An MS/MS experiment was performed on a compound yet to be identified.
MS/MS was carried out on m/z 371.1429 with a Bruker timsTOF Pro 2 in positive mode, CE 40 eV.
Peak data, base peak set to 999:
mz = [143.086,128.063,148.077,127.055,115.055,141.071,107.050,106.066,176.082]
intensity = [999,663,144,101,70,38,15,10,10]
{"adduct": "[M+H]+", "formula": "C20H22N2O3S", "smiles": "CC(=O)Nc1cc(S(=O)(=O)N2CC3CCC2c2ccccc23)ccc1C"}
